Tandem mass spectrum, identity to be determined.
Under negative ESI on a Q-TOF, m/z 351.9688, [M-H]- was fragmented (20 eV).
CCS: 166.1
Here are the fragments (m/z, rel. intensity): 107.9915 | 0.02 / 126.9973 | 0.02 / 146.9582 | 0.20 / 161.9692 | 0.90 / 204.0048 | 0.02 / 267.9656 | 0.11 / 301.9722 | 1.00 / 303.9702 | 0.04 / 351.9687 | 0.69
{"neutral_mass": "352.9759", "precursor_ion": "C12H9ClF2NO3S2-", "fragments": "301.9722 C11H9ClNO3S2-; 267.9656 C8H5ClF2NO3S-; 161.9692 C4H4NO2S2-; 146.9582 C4H3O2S2-", "formula": "C12H10ClF2NO3S2", "rdbe": "7", "groups": "sulfonamide; benzene ring; thiophene; aryl chloride", "smiles": "O=S(=O)(NCc1cc(Cl)ccc1OC(F)F)c1ccsc1", "name": "N-{[5-chloro-2-(difluoromethoxy)phenyl]methyl}thiophene-3-sulfonamide"}
